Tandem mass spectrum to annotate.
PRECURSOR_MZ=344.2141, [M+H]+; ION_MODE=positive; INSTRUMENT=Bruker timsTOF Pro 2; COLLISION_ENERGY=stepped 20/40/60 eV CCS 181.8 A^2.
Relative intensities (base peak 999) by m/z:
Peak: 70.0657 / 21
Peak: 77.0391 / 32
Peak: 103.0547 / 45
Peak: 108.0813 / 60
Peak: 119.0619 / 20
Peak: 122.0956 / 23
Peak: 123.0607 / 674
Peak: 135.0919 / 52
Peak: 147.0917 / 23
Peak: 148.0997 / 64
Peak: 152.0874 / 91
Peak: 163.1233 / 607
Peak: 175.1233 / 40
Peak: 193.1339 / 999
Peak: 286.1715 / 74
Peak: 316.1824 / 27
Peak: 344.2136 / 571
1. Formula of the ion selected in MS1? C20H27FN3O+
2. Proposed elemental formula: C20H26FN3O
3. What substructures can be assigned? tertiary amine; benzene ring; imidazole; aryl fluoride
4. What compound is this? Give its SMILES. C1Cc2c(ncn2CC)C2(CCOCC2)N1Cc1cccc(C)c1F
